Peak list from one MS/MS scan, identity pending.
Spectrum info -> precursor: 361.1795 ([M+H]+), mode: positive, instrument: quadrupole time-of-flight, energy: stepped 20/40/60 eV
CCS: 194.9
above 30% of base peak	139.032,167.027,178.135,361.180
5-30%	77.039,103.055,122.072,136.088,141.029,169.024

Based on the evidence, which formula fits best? C19H25ClN4O. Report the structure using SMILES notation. Cc1cc(C(=O)NCCCc2nnc3n2CCCCC3)c(C)cc1Cl.
